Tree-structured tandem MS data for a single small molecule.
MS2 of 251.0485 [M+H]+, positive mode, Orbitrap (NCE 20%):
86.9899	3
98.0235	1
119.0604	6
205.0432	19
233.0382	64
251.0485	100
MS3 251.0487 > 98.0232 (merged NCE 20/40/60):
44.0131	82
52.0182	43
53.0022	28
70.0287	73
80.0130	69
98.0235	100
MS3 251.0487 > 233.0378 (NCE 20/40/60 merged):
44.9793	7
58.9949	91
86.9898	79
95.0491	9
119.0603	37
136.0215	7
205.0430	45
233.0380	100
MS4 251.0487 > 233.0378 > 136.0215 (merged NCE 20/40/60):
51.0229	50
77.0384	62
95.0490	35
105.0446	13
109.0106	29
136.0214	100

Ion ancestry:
C11H11N2O3S+ -(C7H7NOS)-> C4H4NO2+
C11H11N2O3S+ -(H2O)-> C11H9N2O2S+ -(C4H3NO2)-> C7H6NS+
FORMULA	C11H10N2O3S
NAME	2-[4-oxo-2-(phenylimino)-1,3-thiazolidin-5-yl]acetic acid
SMILES	O=C(O)CC1SC(Nc2ccccc2)=NC1=O
